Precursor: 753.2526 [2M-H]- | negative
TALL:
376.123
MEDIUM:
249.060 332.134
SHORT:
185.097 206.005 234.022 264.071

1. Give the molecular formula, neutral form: C19H23NO5S
2. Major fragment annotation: 376.123 C19H22NO5S-; 249.060 C13H13O3S-; 234.022 C11H8NO3S-
3. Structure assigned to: 1-[(4-propoxynaphthalen-1-yl)sulfonyl]piperidine-4-carboxylic acid
4. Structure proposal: CCCOc1ccc(S(=O)(=O)N2CCC(C(=O)O)CC2)c2ccccc12
5. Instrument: Bruker timsTOF Pro 2
6. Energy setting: stepped 20/40/60 eV
7. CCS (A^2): 255.0
